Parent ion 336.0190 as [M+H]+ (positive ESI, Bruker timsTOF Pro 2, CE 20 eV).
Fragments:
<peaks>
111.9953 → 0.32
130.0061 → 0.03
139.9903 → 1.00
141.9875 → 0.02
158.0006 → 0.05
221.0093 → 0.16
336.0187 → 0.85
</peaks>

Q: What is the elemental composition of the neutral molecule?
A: C12H9ClF3N3OS
Q: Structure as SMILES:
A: Cc1csc(N(CC(F)(F)F)C(=O)c2cc(Cl)ccn2)n1
